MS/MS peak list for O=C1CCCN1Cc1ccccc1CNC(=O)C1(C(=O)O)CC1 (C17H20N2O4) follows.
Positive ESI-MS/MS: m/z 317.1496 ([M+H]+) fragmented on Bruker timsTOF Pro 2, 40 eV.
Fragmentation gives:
95.0137=3 <C5H3O2+>
97.0291=9 <C5H5O2+>
103.0549=3 <C8H7+>
105.0707=100 <C8H9+>
113.0240=5 <C5H5O3+>
118.0661=4 <C8H8N+>
120.0818=5 <C8H10N+>
188.1080=11 <C12H14NO+>
214.0872=3 <C13H12NO2+>
